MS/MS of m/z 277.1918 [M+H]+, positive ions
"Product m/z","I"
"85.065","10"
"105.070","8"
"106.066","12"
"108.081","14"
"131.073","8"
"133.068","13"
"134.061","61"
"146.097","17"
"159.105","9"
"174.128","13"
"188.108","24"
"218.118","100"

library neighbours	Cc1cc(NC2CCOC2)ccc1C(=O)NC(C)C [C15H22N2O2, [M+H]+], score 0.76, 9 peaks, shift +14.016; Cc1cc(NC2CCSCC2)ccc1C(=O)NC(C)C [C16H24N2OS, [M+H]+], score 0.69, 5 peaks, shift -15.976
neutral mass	276.1838
formula	C16H24N2O2
precursor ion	C16H25N2O2+
smiles	Cc1cc(NC2CCOC2C)ccc1C(=O)NC(C)C
name	2-methyl-4-[(2-methyloxolan-3-yl)amino]-N-(propan-2-yl)benzamide
instrument	Bruker timsTOF Pro 2
collision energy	40 eV
ccs	173.4
